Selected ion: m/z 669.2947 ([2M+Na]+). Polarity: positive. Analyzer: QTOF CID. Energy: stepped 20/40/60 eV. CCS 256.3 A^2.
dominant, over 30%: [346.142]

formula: C20H21NO3
fragments: 346.142 C20H21NNaO3+
